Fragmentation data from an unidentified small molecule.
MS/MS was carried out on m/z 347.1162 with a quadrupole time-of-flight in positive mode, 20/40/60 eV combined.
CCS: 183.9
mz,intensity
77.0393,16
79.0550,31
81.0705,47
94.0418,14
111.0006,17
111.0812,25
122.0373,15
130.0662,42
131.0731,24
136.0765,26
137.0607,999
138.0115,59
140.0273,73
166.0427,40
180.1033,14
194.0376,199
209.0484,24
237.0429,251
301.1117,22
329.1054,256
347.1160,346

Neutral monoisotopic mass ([M+H]+): 347.1162 - 1.0073 = 346.1089 Da
Taking C18H19ClN2O3 from the 89 candidates at 10 ppm (+1.5 ppm error, RDBE 10).
MS2 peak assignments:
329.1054 C18H18ClN2O2+, loss of water (H2O)
237.0429 C11H10ClN2O2+, loss of C7H10O
194.0376 C10H9ClNO+, loss of C8H11NO2
140.0273 C7H7ClN+, loss of C11H13NO3
138.0115 C7H5ClN+, loss of C11H15NO3
137.0607 C8H9O2+, loss of C10H11ClN2O
81.0705 C6H9+, loss of C12H11ClN2O3
Substructures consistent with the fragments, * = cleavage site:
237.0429 *C(=O)NC1CCN(c2ccccc2Cl)C1=O
194.0376 *C1CCN(c2ccccc2Cl)C1=O
140.0273 *CN(*)c1ccccc1Cl
138.0115 *CN(*)c1ccccc1Cl
Note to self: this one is CCc1oc(C(=O)NC2CCN(c3ccccc3Cl)C2=O)cc1C, C18H19ClN2O3.
